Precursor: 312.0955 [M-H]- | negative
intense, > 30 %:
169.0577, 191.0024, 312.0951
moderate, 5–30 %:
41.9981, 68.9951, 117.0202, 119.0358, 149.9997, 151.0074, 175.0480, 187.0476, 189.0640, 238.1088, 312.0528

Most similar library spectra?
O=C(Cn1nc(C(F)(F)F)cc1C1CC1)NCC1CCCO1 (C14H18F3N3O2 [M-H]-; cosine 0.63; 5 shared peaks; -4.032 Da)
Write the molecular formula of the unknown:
C14H14F3N3O2
Formula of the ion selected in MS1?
C14H13F3N3O2-
What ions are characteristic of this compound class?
41.9981 = cyanate
Top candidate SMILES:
O=C(Cn1nc(C(F)(F)F)cc1C1CC1)NCc1ccco1
What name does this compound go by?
2-[5-cyclopropyl-3-(trifluoromethyl)-1H-pyrazol-1-yl]-N-(2-furylmethyl)acetamide
MS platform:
Orbitrap ID-X
Energy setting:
merged NCE 20/30/60
